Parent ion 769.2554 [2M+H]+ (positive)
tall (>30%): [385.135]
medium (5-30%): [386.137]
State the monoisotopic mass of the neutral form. 384.1256
Anyone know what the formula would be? C19H20N4O3S
Instrument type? Bruker timsTOF Pro 2
CE: stepped 20/40/60 eV
Collision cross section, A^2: 260.5
